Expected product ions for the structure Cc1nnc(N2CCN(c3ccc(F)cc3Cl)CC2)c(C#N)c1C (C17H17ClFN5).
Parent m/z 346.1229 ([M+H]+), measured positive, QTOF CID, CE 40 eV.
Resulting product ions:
134.0718:5[C7H8N3+] 136.0561:6[C8H7FN+] 137.0639:12[C8H8FN+] 148.0874:6[C8H10N3+] 149.0835:6 172.0329:12[C8H8ClFN+] 175.0984:100[C9H11N4+] 201.1140:28[C11H13N4+]
Collision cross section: 181.7
